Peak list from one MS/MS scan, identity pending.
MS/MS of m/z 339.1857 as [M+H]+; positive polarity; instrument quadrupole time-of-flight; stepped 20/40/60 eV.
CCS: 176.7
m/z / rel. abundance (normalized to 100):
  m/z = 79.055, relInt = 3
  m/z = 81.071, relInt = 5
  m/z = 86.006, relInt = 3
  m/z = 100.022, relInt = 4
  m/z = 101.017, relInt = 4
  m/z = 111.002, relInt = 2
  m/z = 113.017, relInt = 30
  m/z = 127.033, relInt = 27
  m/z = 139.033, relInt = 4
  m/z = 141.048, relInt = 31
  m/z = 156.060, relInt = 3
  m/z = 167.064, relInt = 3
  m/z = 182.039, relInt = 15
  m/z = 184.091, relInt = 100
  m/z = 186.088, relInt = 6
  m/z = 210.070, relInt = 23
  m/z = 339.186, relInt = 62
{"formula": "C16H26N4O2S", "smiles": "COC1CC(NC(=O)N2CCCN(c3nccs3)CC2)C1(C)C", "name": "N-(3-methoxy-2,2-dimethylcyclobutyl)-4-(1,3-thiazol-2-yl)-1,4-diazepane-1-carboxamide"}
